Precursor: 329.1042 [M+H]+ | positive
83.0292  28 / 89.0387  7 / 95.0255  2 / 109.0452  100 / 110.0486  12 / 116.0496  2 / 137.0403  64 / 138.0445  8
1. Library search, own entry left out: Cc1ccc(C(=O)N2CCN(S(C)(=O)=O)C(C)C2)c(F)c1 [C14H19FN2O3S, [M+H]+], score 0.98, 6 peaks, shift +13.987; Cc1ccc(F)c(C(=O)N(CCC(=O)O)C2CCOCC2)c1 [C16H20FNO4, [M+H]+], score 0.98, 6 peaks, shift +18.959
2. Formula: C16H13FN4O3
3. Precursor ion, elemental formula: C16H14FN4O3+
4. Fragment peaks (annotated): 137.0403 C8H6FO+; 109.0452 C7H6F+; 89.0387 C7H5+
5. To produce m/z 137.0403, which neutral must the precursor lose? C8H8N4O2
6. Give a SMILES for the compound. Cc1cccc(C(=O)N2CC(n3cc(C#N)c(=O)[nH]c3=O)C2)c1F
7. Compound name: 1-[1-(2-fluoro-3-methylbenzoyl)azetidin-3-yl]-2,4-dioxo-1,2,3,4-tetrahydropyrimidine-5-carbonitrile
8. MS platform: Bruker timsTOF Pro 2
9. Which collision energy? 60 eV
10. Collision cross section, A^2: 180.7
